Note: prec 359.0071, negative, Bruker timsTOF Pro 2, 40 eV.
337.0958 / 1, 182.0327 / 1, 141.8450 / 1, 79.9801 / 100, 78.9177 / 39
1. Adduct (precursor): [M-H]-
2. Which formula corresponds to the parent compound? C13H17BrN2O3S
3. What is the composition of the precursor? C13H16BrN2O3S-
4. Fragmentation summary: 79.9801 H2NO2S-; 78.9177 Br-
5. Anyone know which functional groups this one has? amide, sulfonamide, benzene ring, piperidine, aryl bromide
6. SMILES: Cc1cc(Br)cc(C(=O)N2CCCC(S(N)(=O)=O)C2)c1
